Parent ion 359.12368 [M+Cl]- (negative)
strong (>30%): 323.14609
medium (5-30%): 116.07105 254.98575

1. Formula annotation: C13H20N6O4
2. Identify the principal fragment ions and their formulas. 323.14609 C13H19N6O4-, 116.07105 C5H10NO2-
3. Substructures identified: ester, primary amine, imidazole, pyrimidine
4. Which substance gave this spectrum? Valacyclovir
5. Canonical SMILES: CC(C)C(N)C(=O)OCCOCn1cnc2c(=O)nc(N)[nH]c21
6. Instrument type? Orbitrap ID-X
7. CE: NCE 20%
